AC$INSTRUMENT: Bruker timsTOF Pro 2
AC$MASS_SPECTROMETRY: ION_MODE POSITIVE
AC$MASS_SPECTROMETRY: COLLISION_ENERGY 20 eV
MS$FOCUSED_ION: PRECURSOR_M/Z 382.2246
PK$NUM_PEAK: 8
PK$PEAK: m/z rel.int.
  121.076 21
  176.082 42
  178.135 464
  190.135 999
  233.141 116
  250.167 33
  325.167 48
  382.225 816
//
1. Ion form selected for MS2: [M+H]+
2. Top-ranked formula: C21H27N5O2
3. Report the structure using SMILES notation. CN1CCN(c2ccc(CNC(=O)NC3c4ccccc4CC3O)cn2)CC1
